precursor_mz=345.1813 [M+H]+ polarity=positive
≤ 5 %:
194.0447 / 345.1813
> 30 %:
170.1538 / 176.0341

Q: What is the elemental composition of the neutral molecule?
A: C19H24N2O4
Q: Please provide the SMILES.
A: O=C1COc2cccc(C(=O)N3CCCC(C4CCOCC4)C3)c2N1
Q: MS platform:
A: Orbitrap ID-X
Q: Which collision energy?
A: 30% (normalized)
